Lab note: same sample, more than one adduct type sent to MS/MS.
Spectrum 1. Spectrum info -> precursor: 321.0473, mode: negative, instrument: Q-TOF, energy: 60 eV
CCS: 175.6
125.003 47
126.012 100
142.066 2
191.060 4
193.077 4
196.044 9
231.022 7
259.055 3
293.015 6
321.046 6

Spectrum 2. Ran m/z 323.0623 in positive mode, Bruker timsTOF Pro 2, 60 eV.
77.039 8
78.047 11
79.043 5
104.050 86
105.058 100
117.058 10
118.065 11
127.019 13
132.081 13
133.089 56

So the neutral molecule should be 322.0546 from 321.0473 as [M-H]-; 322.0550 from 323.0623 as [M+H]+.
Formula: C15H15ClN2O2S
Fragments: from the [M-H]- precursor, 293.015 C13H10ClN2O2S-; 196.044 C9H10NO2S-; 126.012 C6H5ClN-
Smiles: c1ccc(Cl)cc1NS(=O)(=O)c1ccc2c(c1)CCCN2
